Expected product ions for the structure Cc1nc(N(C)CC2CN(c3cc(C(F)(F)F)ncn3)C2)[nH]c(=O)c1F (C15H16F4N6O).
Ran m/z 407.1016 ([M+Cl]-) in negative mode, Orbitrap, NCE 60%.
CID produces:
**abundant, over 30%** 97.040 178.007
**less abundant, 5 to 30%** 150.012 151.020 156.057 [C9H6N3-] 162.027 196.088
**low abundance, up to 5%** 41.014 110.006 118.040
